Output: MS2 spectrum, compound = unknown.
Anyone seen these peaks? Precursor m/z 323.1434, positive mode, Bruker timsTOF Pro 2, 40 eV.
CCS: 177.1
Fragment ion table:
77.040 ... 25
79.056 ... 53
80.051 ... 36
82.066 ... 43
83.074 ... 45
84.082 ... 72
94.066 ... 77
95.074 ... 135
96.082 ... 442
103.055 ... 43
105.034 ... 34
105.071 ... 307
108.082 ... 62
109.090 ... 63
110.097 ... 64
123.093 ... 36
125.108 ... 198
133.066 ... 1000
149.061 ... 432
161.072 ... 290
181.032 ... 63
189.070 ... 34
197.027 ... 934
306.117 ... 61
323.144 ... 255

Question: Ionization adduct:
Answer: [M+H]+
Question: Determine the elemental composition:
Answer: C16H22N2O3S
Question: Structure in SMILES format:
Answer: N1CC2CCCN(S(=O)(=O)c3ccc4c(c3)CCCO4)C2C1
